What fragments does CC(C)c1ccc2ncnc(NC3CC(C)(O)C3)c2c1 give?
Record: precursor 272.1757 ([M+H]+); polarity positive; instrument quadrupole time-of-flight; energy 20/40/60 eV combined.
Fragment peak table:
- Abundant, over 30%: 272.176 [C16H22N3O+]
- Less abundant, 5 to 30%: 172.088 [C10H10N3+] 188.119 [C11H14N3+] 254.165 [C16H20N3+] 237.139 [C16H17N2+] 173.095 221.108 [C15H13N2+] 171.090 [C11H11N2+] 214.134 [C13H16N3+] 198.103 [C12H12N3+] 168.069 [C11H8N2+] 222.115 [C15H14N2+] 185.107 [C12H13N2+]
- Low abundance, up to 5%: 211.123 [C14H15N2+] 187.123 227.155
